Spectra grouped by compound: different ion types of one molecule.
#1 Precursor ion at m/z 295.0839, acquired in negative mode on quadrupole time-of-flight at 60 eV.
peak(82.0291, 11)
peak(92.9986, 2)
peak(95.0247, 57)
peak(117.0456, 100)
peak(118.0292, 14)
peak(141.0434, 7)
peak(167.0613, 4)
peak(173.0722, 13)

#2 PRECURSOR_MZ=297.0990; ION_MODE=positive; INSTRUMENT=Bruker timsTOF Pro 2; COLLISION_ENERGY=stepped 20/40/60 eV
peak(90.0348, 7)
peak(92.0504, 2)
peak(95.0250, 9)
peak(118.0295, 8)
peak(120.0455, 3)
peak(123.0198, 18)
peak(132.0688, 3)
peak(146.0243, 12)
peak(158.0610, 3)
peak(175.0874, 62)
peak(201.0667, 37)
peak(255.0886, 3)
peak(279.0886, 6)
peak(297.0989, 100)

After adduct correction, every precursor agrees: 296.0912 from 295.0839 as [M-H]-; 296.0917 from 297.0990 as [M+H]+.
Predicted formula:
C15H12N4O3
Dominant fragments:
from the [M-H]- precursor, 173.0722 C10H9N2O-; 167.0613 C11H7N2-; 118.0292 C7H4NO-; 95.0247 C4H3N2O-; 82.0291 C4H4NO-
Which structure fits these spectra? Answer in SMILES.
Cc1cnc(-c2cccc(NC(=O)c3ccc(=O)[nH]n3)c2)o1
